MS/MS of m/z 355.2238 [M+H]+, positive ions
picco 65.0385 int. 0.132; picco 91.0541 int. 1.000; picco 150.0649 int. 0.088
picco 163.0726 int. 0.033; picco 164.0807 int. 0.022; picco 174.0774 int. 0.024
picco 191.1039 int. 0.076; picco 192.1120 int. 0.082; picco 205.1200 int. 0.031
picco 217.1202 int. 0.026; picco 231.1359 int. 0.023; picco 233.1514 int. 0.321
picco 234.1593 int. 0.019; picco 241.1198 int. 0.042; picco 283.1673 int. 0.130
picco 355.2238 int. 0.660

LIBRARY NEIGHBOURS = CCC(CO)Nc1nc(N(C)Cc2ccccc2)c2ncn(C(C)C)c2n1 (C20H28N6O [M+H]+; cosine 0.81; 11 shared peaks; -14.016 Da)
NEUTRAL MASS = 354.2168
FORMULA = C19H26N6O
DIAGNOSTIC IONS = 91.0541 = benzyl/tropylium
GROUPS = alcohol; benzene ring; imidazole; pyrimidine
SMILES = CCCn1cnc2c(NCc3ccccc3)nc(NC(CC)CO)nc21
NAME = Ca2+ channel agonist 1
INSTRUMENT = Orbitrap ID-X, MSn scans merged into one pseudo-MS2
COLLISION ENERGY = merged NCE 20/40/45/60
